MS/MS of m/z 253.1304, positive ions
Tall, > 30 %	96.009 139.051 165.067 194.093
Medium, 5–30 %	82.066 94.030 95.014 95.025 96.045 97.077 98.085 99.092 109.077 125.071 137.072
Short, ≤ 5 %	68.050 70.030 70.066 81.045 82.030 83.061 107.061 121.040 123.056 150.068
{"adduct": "[M+H]+", "candidate_formulas": "C8H17FN4O4 (-1.0 ppm), C11H16N4O3 (+3.5 ppm), C9H13FN8 (-6.3 ppm), C6H17ClN8O (+6.9 ppm); 11 CHNOPSFCl formulas within 10 ppm", "formula": "C11H16N4O3", "precursor_ion": "C11H17N4O3+", "smiles": "CNC(=O)CN1CCN(C(=O)c2ccon2)CC1", "instrument": "Bruker timsTOF Pro 2", "collision_energy": "40 eV", "ccs": "159.4"}
